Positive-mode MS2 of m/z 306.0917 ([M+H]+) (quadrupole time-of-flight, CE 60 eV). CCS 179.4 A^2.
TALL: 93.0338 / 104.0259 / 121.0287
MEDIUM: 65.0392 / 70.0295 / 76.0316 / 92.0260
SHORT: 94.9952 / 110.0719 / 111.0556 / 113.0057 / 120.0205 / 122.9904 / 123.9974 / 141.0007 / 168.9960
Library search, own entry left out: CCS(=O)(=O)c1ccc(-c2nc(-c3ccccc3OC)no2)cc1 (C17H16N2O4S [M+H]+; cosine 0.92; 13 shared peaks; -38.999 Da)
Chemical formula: C14H15N3O3S
Major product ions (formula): 122.9904 C6H3OS+; 104.0259 C5H2N3+; 94.9952 C5H3S+; 92.0260 C4H2N3+; 76.0316 C6H4+
Assigned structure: CCS(=O)(=O)c1ccc(C(=O)Nc2ccnc(C)n2)cc1
